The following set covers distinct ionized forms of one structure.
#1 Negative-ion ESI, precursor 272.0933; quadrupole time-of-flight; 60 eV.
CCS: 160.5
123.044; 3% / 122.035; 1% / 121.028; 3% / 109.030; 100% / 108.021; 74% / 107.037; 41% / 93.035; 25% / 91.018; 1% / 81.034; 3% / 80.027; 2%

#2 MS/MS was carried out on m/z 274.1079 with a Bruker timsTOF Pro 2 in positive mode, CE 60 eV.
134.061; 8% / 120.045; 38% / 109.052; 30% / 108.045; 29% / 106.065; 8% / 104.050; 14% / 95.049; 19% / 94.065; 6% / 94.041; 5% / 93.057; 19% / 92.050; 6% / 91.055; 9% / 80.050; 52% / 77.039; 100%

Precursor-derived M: 273.1006 from 272.0933 as [M-H]-, 273.1006 from 274.1079 as [M+H]+.
{"formula": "C15H15NO4", "fragments": "from the [M-H]- precursor, 123.044 C7H7O2-, 109.030 C6H5O2-, 108.021 C6H4O2-, 107.037 C6H5NO-, 93.035 C6H5O-", "smiles": "COc1ccccc1NC(=O)COc1ccccc1O", "name": "2-(2-hydroxyphenoxy)-N-(2-methoxyphenyl)acetamide"}
